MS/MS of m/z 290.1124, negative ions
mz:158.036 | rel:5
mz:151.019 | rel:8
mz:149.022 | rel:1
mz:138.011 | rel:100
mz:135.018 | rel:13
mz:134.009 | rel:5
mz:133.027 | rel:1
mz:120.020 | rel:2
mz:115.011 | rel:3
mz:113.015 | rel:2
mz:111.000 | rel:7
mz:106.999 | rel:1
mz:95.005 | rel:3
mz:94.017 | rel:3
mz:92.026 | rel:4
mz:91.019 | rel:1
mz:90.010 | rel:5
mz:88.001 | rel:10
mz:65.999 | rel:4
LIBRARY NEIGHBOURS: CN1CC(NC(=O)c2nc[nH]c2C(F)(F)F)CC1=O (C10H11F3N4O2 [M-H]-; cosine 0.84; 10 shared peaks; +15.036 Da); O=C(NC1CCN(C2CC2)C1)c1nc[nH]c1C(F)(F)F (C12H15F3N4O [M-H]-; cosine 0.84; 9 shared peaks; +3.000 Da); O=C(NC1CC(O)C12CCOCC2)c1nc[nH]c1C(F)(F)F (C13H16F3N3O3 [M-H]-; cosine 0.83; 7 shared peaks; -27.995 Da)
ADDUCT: [M-H]-
FORMULA: C12H16F3N3O2
FRAGMENTS: 138.011 C5HFN3O-; 135.018 C4H2F3N2-; 90.010 C4N3-
GROUPS: amide, alcohol, imidazole, trifluoromethyl
SMILES: O=C(NCC1CCCCC1O)c1nc[nH]c1C(F)(F)F
NAME: N-{[(1S,2R)-2-hydroxycyclohexyl]methyl}-5-(trifluoromethyl)-1H-imidazole-4-carboxamide
INSTRUMENT: Bruker timsTOF Pro 2
COLLISION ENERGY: 60 eV
CCS: 162.5
